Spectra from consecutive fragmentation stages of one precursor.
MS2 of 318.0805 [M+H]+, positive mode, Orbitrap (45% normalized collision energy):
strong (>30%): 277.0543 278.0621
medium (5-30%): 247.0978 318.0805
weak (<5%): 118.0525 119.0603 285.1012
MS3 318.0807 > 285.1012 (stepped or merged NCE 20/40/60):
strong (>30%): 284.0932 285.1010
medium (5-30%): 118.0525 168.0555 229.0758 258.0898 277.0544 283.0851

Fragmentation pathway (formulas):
C17H12N5S+ -(HS)-> C17H11N5+
{"formula": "C17H11N5S", "smiles": "N#CCSc1nc2ccccc2c2nc(-c3ccccc3)nn12"}
